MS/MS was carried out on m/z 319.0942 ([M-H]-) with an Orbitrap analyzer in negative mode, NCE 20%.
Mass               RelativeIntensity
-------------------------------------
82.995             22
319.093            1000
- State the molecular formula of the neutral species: C16H20N2OS2
- Structural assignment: CC(C)(C)C1CCc2nc(NC(=O)c3cccs3)sc2C1
